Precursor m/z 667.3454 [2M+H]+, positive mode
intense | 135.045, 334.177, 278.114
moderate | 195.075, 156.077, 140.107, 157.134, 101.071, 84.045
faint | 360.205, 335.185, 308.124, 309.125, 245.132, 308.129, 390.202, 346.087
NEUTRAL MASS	333.1689
FORMULA	C17H23N3O4
FRAGMENTS	334.177 C17H24N3O4+, 278.114 C13H16N3O4+, 135.045 C8H7O2+
DIAGNOSTIC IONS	135.045 = methylenedioxybenzyl or methoxybenzoyl
GROUPS	lactam; urea; benzene ring
NAME	1-[(1,3-dioxaindan-5-yl)methyl]-3-(1-tert-butyl-5-oxopyrrolidin-3-yl)urea
SMILES	CC(C)(C)N1CC(NC(=O)NCc2ccc3c(c2)OCO3)CC1=O
INSTRUMENT	Bruker timsTOF Pro 2
COLLISION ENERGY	40 eV
CCS	251.0
